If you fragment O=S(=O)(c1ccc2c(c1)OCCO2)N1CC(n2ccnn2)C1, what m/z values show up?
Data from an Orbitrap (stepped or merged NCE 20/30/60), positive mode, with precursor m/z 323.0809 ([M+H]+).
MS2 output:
m/z,INTENSITY
79.054,21
107.012,289
109.044,27
151.039,112
153.054,231
163.050,716
199.006,999
254.048,428
323.080,115
